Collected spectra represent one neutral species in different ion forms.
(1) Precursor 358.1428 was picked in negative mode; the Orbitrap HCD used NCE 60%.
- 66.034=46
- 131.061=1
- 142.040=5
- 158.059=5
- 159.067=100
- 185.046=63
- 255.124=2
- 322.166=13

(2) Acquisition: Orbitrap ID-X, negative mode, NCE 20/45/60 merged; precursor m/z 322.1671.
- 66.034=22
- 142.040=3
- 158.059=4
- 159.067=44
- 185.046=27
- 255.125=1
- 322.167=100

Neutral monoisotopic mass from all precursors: 323.1734 from 358.1428 as [M+Cl]-; 323.1744 from 322.1671 as [M-H]-.
What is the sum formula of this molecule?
C18H21N5O
Assigned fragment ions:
from the [M-H]- precursor, 185.046 C9H5N4O-, 159.067 C8H7N4-, 158.059 C8H6N4-, 66.034 C4H4N-
Resolved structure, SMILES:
CC(C)CC(C(=O)Nc1cccc(-c2ncn[nH]2)c1)n1cccc1
